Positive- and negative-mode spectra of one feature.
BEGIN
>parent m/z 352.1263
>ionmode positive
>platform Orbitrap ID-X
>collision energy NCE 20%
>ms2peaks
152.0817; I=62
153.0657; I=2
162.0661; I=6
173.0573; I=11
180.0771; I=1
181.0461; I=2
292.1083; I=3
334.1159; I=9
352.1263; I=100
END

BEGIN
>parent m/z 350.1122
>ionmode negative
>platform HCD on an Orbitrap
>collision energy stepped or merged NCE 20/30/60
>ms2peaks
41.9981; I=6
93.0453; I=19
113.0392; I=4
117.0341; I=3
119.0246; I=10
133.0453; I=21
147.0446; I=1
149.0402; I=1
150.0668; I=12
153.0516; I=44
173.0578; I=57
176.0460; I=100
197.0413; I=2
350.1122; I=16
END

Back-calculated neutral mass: 351.1190 from 352.1263 as [M+H]+; 351.1195 from 350.1122 as [M-H]-.
{"formula": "C17H16F3N3O2", "fragments": "from the [M-H]- precursor, 176.0460 C8H6N3O2-; 173.0578 C9H8F3-; 153.0516 C9H7F2-; 133.0453 C9H6F-; 93.0453 C5H5N2-", "smiles": "CNC(=O)c1ccc(NC(=O)C(C)c2ccc(C(F)(F)F)cc2)nc1"}
